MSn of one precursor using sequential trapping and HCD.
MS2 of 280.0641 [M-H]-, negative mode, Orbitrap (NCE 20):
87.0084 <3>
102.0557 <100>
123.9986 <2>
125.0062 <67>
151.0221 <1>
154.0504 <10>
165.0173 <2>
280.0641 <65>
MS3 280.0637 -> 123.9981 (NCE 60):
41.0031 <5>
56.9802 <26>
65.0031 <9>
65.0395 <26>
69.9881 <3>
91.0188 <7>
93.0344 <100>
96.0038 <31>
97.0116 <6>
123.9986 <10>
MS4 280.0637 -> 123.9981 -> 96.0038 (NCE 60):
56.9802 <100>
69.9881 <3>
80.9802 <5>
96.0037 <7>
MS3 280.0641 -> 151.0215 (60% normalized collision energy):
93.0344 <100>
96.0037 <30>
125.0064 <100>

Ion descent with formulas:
C13H14NO4S- -(C7H10NO3)-> C6H4OS- -(CO)-> C5H4S-
C13H14NO4S- -(C5H7NO3)-> C8H7OS-
Formula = C13H15NO4S
Smiles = CC(C)(NC(=O)C1CSc2ccccc2O1)C(=O)O
